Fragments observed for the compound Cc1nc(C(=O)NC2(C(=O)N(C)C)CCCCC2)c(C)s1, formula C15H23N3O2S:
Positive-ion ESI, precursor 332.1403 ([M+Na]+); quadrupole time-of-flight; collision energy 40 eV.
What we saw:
65.042 / 7 | 67.054 / 5 | 79.055 / 6 | 81.068 / 8 | 91.058 / 4 | 122.064 / 5 | 131.073 / 4 | 135.054 / 5 | 161.013 / 8 | 163.088 / 5 | 174.048 / 15 | 176.060 / 4 | 191.095 / 4 | 259.088 / 100 | 260.085 / 3 | 261.103 / 5
